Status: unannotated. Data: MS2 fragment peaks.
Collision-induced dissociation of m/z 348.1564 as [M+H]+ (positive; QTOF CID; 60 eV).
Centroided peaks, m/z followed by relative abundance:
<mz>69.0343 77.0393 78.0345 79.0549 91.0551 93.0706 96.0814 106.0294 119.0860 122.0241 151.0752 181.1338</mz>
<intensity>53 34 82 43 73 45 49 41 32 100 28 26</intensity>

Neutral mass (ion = [M+H]+): 348.1564 - 1.0073 = 347.1491 Da.
58 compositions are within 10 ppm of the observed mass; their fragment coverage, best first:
C14H22FN3O6 -0.4 ppm, 100%
C10H21N9O3S +0.9 ppm, 100%
C17H21N3O5 +2.9 ppm, 100%
C15H18FN7O2 -4.3 ppm, 100%
C12H22ClN7O3 +5.4 ppm, 100%
Candidate C17H21N3O5 preferred (+2.9 ppm, RDBE 9); candidates such as C14H22FN3O6 achieve the same coverage only with more heteroatom kinds.
Annotated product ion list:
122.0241 C6H4NO2+, loss of C11H18N2O3
96.0814 C6H10N+, loss of C11H12N2O5
93.0706 C7H9+, loss of C10H13N3O5
91.0551 C7H7+, loss of C10H15N3O5
79.0549 C6H7+, loss of C11H15N3O5
78.0345 C5H4N+, loss of C12H18N2O5
69.0343 C4H5O+, loss of C13H17N3O4
Fragment-to-structure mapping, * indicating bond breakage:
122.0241 *c1ccc(C(=O)O)nc1
78.0345 *c1ccc(*)nc1
69.0343 *C1CCOC1*
Confirmed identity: 5-{4-[(2R,3S)-3-carbamoyloxolan-2-yl]piperidine-1-carbonyl}pyridine-2-carboxylic acid, C17H21N3O5, NC(=O)C1CCOC1C1CCN(C(=O)c2ccc(C(=O)O)nc2)CC1
